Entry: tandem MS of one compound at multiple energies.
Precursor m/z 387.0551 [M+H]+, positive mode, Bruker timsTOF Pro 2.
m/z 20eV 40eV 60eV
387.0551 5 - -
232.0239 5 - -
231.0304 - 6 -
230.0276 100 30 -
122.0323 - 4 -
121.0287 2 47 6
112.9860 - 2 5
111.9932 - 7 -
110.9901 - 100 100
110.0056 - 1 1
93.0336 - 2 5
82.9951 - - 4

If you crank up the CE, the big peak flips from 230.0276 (C12H8NO2S+) to 110.9901 (C5H3OS+).
What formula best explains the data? C19H15ClN2O3S
Give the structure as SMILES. COc1ccc(Cl)cc1NC(=O)c1ccc(NC(=O)c2cccs2)cc1
What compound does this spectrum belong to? N-{4-[(5-chloro-2-methoxyphenyl)carbamoyl]phenyl}thiophene-2-carboxamide
